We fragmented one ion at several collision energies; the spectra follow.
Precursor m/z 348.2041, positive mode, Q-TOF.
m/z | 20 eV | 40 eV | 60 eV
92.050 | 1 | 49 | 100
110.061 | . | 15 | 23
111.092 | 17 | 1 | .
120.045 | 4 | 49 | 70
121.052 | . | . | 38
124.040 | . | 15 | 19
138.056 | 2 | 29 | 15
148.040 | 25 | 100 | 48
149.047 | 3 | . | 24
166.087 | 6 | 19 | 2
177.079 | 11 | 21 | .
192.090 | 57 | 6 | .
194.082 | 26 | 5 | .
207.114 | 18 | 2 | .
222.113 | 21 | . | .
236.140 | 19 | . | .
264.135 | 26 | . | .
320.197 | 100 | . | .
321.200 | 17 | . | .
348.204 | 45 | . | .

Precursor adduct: [M+H]+
Determine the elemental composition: C17H25N5O3
Putative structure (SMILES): CCOc1ccc(NC(=O)Cn2nnnc2C(C)(C)C)cc1OCC
